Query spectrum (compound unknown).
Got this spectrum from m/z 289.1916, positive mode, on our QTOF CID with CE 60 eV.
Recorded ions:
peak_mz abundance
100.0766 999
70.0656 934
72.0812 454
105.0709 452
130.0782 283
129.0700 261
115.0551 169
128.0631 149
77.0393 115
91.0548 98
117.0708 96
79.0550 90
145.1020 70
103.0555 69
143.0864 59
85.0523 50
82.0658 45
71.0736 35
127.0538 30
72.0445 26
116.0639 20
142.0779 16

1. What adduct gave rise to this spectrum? [M+H]+
2. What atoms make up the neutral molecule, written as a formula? C17H24N2O2
3. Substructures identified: amide, tertiary amine, benzene ring, morpholine
4. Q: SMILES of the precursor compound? Cc1ccccc1CC1CN(C(=O)C2CN(C)CCO2)C1
